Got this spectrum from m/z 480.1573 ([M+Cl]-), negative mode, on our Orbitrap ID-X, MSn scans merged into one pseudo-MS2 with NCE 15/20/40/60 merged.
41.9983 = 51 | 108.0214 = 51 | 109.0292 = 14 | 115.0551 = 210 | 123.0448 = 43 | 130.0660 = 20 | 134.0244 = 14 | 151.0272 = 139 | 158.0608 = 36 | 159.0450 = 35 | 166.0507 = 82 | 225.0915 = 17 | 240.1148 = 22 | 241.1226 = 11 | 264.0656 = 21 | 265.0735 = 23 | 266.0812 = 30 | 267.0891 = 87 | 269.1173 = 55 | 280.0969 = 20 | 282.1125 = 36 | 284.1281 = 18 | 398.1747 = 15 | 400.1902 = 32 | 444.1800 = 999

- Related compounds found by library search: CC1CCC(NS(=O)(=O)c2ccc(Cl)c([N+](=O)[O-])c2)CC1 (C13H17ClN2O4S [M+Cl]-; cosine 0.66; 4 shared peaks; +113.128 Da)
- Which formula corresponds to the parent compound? C27H27NO5
- For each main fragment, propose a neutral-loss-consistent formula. 444.1800 C27H26NO5-, 282.1125 C17H16NO3-, 269.1173 C17H17O3-, 267.0891 C16H13NO3-, 166.0507 C8H8NO3-, 123.0448 C7H7O2-, 115.0551 C9H7-, 41.9983 CNO-
- Characteristic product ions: 41.9983 = cyanate
- Proposed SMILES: COc1ccc(C(=O)NC2(C(=O)O)Cc3ccccc3C2)cc1OCCc1cccc(C)c1
